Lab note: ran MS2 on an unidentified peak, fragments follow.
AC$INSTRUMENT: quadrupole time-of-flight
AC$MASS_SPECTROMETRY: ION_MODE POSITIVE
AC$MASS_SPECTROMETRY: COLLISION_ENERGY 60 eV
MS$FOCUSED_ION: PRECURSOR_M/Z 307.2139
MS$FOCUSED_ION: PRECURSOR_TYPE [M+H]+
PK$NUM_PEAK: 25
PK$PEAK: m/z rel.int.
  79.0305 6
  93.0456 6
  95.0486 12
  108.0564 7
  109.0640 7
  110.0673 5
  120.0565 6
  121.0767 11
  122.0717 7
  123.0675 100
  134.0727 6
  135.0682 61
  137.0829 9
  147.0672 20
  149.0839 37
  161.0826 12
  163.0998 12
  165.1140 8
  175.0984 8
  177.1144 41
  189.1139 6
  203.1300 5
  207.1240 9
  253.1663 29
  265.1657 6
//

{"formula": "C16H26N4O2", "groups": "methoxy, aniline nitrogen, morpholine, pyrimidine", "smiles": "COCC1CN(c2cc(NCC3CC3)ncn2)CC(C)(C)O1"}
